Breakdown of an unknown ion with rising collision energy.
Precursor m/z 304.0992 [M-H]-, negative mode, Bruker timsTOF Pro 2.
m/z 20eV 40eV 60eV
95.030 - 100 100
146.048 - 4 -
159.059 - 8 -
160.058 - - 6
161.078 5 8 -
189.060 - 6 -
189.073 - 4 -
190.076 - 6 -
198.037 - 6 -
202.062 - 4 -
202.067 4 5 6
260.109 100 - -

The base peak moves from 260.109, C15H15FNO2-, at the lowest energy to 95.030, C6H4F-, at the highest.
- Composition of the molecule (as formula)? C16H16FNO4
- Putative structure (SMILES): CCN(C(=O)c1cc(C(=O)O)co1)C(C)c1ccc(F)cc1
